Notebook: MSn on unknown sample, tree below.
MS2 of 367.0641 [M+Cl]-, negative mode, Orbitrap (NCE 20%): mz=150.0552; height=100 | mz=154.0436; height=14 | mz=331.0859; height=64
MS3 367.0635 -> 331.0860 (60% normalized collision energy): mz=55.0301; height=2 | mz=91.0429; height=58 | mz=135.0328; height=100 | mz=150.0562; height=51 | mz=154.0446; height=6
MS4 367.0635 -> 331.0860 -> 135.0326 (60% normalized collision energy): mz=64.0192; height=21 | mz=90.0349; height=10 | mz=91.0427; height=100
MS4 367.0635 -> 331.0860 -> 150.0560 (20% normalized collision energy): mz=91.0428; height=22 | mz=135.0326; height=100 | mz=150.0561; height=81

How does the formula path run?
C15H16ClN4O3S- -(ClH)-> C15H15N4O3S- -(C8H10N3OS)-> C7H5NO2-
C15H16ClN4O3S- -(ClH)-> C15H15N4O3S- -(C7H7N3OS)-> C8H8NO2-
Formula: C15H16N4O3S
Smiles: COC(=O)c1ccc(NC(=O)Nc2c3c(nn2C)CSC3)cc1
